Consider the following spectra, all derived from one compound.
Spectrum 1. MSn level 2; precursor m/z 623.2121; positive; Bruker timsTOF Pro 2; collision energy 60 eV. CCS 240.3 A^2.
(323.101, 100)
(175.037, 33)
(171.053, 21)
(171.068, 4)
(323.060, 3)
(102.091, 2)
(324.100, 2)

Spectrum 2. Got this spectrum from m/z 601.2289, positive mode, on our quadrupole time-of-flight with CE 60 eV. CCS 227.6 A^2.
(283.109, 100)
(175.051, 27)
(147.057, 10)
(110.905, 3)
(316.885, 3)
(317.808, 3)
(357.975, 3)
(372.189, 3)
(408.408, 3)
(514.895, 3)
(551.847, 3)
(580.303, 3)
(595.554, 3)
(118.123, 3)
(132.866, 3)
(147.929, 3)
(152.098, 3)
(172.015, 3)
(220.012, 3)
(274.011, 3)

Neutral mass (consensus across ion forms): 300.1114 from 623.2121 as [2M+Na]+, 300.1108 from 601.2289 as [2M+H]+
Formula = C16H16N2O4
Fragments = from the [2M+Na]+ precursor, 323.101 C16H16N2NaO4+; 175.037 C8H8NaO3+; 171.053 C8H8N2NaO+
Smiles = Cc1nc2cc(NC(=O)C3CC=CCC3C(=O)O)ccc2o1
Name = 6-[(2-methyl-1,3-benzoxazol-5-yl)carbamoyl]cyclohex-3-ene-1-carboxylic acid
